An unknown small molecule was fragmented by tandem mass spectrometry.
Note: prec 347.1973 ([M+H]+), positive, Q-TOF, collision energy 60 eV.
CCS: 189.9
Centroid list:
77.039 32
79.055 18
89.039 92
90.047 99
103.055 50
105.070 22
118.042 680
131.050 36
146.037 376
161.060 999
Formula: C19H26N2O4
Smiles: COc1cccc2cc(CNC(C)(C)C(=O)N3CCC(O)CC3)oc12
